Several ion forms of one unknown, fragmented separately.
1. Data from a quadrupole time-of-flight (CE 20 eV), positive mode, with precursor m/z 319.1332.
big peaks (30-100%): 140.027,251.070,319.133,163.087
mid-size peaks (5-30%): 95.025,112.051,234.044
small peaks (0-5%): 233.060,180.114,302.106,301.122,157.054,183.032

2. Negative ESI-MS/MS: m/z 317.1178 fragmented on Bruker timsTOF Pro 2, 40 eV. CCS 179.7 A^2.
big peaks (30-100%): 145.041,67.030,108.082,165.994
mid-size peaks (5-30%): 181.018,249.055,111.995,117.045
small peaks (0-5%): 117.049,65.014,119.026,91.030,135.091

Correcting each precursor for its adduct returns 318.1259 from 319.1332 as [M+H]+, 318.1251 from 317.1178 as [M-H]-.
FORMULA	C16H19ClN4O
FRAGMENTS	from the [M+H]+ precursor, 251.070 C11H12ClN4O+, 163.087 C9H11N2O+, 140.027 C7H7ClN+, 112.051 C4H6N3O+, 95.025 C4H3N2O+
SMILES	CC(NC(=O)c1ccnn1C1CCCC1)c1ccc(Cl)cn1
NAME	N-[(1S)-1-(5-chloropyridin-2-yl)ethyl]-1-cyclopentyl-1H-pyrazole-5-carboxamide
